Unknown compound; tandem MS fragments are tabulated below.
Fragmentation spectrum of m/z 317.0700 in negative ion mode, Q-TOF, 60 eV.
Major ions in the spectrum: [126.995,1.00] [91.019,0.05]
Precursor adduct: [M-H]-. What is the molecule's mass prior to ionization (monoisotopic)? 318.0771. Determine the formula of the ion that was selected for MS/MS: C16H14ClN2O3-. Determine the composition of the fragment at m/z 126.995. C6H4ClO-. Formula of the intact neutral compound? C16H15ClN2O3. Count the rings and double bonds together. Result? 10. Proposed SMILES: NC(=O)Cc1ccc(NC(=O)COc2ccc(Cl)cc2)cc1.
